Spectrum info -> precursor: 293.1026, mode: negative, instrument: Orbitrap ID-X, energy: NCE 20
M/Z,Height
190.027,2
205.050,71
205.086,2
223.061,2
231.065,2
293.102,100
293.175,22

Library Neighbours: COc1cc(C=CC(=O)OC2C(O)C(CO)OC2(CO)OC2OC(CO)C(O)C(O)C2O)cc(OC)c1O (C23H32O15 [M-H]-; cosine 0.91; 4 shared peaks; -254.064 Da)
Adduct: [M-H]-
Formula: C15H18O6
Fragments: 205.050 C11H9O4-
Rdbe: 7
Groups: phenol, alcohol, methoxy, benzene ring
Name: 3-(2,4-dihydroxypentyl)-8-hydroxy-6-methoxyisochromen-1-one
Smiles: O=c1oc(CC(O)CC(C)O)cc2cc(OC)cc(O)c12
